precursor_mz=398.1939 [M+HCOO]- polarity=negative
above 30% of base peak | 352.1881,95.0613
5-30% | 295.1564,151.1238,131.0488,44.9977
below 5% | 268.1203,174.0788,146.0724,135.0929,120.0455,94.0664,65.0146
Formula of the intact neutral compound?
C18H23N7O
Parent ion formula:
C19H24N7O3-
Translate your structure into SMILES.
CCc1c(C(=O)Nc2cccc(-c3nnnn3C)c2)cnn1C(C)(C)C
Instrument:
Orbitrap ID-X, MSn scans merged into one pseudo-MS2
CE:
NCE 15/20/40/60 merged
